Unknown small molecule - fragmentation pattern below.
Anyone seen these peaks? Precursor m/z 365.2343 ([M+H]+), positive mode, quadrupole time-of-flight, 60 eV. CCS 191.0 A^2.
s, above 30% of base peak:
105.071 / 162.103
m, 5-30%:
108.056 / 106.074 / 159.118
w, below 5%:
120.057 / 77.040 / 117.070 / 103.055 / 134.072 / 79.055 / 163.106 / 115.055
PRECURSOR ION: C22H29N4O+
DIAGNOSTIC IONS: 77.040 = phenyl
FORMULA: C22H28N4O
RDBE: 11
SMILES: Cc1ccccc1C1(C(=O)NCC2CCCN2c2cccnn2)CCCC1
